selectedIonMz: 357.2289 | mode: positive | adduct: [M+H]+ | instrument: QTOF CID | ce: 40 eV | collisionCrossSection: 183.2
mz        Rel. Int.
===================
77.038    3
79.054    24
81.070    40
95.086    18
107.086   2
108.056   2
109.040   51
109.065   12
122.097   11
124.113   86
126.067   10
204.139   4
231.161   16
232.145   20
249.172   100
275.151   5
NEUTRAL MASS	356.2212
PRECURSOR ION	C20H29N4O2+
FRAGMENTS	249.172 C13H21N4O+, 124.113 C8H14N+, 109.040 C5H5N2O+
FORMULA	C20H28N4O2
GROUPS	amide; pyrrolidine; pyrazole
SMILES	Cn1ccc(C(=O)NC2CCCC3CN(C(=O)C4CC45CCC5)CC32)n1
